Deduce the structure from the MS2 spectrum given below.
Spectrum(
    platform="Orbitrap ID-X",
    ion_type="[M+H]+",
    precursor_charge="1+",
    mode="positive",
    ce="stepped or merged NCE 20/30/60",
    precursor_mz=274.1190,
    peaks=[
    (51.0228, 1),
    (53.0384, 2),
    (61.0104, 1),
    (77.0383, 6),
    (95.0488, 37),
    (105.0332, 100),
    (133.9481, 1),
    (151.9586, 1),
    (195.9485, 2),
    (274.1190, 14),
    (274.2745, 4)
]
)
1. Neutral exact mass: 273.1113
2. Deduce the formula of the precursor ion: C14H16N3O3+
3. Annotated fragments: 105.0332 C7H5O+, 95.0488 C6H7O+, 77.0383 C6H5+
4. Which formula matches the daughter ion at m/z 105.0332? C7H5O+
5. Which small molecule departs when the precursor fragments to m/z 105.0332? C7H11N3O2
6. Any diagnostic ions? 105.0332 = benzoyl; 77.0383 = phenyl
7. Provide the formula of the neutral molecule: C14H15N3O3
8. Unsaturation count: 9
9. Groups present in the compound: amide, benzene ring, piperidine
10. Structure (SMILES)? O=C(c1ccccc1)N1CCC(c2n[nH]c(=O)o2)CC1
